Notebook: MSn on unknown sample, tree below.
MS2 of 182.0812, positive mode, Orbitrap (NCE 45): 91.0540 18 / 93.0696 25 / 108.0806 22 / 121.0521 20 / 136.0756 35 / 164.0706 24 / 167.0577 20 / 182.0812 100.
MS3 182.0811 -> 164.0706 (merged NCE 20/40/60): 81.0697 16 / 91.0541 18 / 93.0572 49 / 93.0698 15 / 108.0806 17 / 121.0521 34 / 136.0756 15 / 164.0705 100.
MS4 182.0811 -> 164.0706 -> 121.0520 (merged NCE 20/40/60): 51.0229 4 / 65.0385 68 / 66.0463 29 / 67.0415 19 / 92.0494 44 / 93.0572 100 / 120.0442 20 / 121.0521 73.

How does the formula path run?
C9H12NO3+ -(H2O)-> C9H10NO2+ -(C2H3O)-> C7H7NO+
Q: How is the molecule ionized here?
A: [M+H]+
Q: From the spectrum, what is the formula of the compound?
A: C9H11NO3
Q: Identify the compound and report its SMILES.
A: [nH]1c(C(C)C)ccc(C(=O)O)c1=O
